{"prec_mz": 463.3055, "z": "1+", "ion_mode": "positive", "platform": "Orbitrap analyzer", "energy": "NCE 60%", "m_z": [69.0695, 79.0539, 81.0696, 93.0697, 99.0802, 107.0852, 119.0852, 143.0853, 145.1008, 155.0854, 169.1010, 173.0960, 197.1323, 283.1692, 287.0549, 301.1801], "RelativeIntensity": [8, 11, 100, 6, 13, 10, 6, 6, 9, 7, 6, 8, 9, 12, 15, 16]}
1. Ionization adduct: [M+H-H2O]+
2. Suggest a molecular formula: C27H44O7
3. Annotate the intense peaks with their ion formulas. 301.1801 C19H25O3+; 99.0802 C6H11O+; 81.0696 C6H9+
4. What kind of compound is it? Lipids and lipid-like molecules > Steroids and steroid derivatives > Bile acids, alcohols and derivatives
5. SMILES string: CC(C)(O)CCC(O)C(C)(O)C1CCC2(O)C3=CC(=O)C4CC(O)C(O)CC4(C)C3CCC12C
6. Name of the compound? 20-HYDROXYECDYSONE
